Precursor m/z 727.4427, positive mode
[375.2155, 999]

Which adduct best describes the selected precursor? [2M+Na]+
Q: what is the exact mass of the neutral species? 352.2263
Formula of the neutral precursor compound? C21H28N4O
Parent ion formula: C42H56N8NaO2+
Write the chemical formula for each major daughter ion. 375.2155 C21H28N4NaO+
MS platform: Bruker timsTOF Pro 2
Which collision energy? stepped 20/40/60 eV
Collision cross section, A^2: 265.8
